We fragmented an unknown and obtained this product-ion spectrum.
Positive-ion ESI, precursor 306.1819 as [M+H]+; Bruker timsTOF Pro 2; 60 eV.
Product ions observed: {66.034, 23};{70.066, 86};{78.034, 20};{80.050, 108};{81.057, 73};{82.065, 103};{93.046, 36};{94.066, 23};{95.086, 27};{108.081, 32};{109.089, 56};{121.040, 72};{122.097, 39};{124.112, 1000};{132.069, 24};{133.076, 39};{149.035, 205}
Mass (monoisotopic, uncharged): 305.1739
Ion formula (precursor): C16H24N3O3+
Product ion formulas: 149.035 C7H5N2O2+; 124.112 C8H14N+; 82.065 C5H8N+; 80.050 C5H6N+; 70.066 C4H8N+
Peak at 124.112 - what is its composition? C8H14N+
Q: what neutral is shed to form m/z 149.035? C9H19NO
Predicted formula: C16H23N3O3
Which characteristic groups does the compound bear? ester; amide; methoxy; tertiary amine; pyrrolidine
Elucidated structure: COC(=O)c1[nH]c(C)cc1NC(=O)C(C1CC1)N1CCCC1
